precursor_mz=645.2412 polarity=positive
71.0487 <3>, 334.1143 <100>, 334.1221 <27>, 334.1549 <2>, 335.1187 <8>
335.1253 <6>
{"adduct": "[2M+Na]+", "neutral_mass": "311.1245", "formula": "C15H16F3N3O", "groups": "amide; aniline nitrogen; nitrile; benzene ring; piperidine; trifluoromethyl", "smiles": "CC(=O)NC1CCN(c2ccc(C#N)c(C(F)(F)F)c2)CC1", "instrument": "Bruker timsTOF Pro 2", "collision_energy": "20/40 eV combined", "ccs": "241.2"}
